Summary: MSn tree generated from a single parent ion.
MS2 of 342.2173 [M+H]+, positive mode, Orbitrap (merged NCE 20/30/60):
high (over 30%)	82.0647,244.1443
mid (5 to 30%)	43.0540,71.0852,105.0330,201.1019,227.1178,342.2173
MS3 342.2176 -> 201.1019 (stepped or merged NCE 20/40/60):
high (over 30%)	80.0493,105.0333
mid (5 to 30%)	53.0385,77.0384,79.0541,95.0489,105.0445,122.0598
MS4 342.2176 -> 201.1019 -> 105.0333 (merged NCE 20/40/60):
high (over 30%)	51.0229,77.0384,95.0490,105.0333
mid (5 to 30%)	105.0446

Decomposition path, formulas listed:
C20H28N3O2+ -(C8H15NO)-> C12H13N2O+ -(C5H8N2)-> C7H5O+
Question: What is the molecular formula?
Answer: C20H27N3O2
Question: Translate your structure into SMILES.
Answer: n1nc(CC2CCN(C(=O)C(CC)CC)CC2)oc1-c1ccccc1
